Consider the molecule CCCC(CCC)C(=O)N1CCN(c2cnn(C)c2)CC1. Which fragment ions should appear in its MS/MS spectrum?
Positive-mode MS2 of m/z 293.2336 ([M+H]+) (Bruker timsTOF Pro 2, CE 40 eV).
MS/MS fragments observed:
81.0446 7 C4H5N2+
83.0607 19 C4H7N2+
95.0606 15 C5H7N2+
97.0761 9 C5H9N2+
109.0764 16 C6H9N2+
110.0721 10 C5H8N3+
112.0876 11 C5H10N3+
122.0715 7 C6H8N3+
124.0874 74 C6H10N3+
136.0870 8 C7H10N3+
150.1034 22 C8H12N3+
167.1300 100 C8H15N4+
Collision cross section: 178.3
